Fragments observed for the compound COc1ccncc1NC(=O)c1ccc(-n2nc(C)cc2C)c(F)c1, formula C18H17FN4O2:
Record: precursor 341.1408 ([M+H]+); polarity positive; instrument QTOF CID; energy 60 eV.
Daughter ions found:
mz,intensity
101.039,38
146.053,33
148.057,89
150.060,46
169.076,33
189.083,100
190.090,87
217.078,62
